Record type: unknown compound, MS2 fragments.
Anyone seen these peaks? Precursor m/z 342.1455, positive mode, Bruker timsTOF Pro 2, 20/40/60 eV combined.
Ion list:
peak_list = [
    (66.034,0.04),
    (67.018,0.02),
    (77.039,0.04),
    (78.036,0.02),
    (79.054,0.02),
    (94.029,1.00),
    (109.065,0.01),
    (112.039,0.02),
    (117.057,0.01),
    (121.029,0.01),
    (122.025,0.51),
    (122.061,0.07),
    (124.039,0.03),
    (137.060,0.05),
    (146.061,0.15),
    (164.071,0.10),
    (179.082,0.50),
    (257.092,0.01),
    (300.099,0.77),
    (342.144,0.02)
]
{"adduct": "[M+H]+", "neutral_mass": "341.1376", "fragments": "300.099 C15H14N3O4+, 179.082 C9H11N2O2+, 137.060 C8H9O2+, 122.061 C7H8NO+, 94.029 C5H4NO+, 77.039 C6H5+, 66.034 C4H4N+", "neutral_losses": "C3H6 (propene) to 300.099", "formula": "C18H19N3O4", "smiles": "COc1ccc(-c2noc(-c3ncccc3OC(C)C)n2)cc1OC"}
